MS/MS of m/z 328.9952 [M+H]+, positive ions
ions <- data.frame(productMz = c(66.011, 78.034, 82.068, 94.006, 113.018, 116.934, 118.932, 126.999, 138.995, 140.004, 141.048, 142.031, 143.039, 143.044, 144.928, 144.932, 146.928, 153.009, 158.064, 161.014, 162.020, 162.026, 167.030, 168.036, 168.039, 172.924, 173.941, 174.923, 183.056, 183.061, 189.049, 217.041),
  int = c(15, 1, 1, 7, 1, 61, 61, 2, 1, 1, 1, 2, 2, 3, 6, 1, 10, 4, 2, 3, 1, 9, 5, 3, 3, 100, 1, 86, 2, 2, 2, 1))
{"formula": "C12H13BrN2O2S", "fragments": "172.924 C5H2BrO2+, 116.934 C3H2Br+, 66.011 C4H2O+", "groups": "amide, furan, thiazole, aryl bromide", "smiles": "CC(C)(C)c1csc(NC(=O)c2ccc(Br)o2)n1", "instrument": "Bruker timsTOF Pro 2", "collision_energy": "60 eV", "ccs": "167.1"}
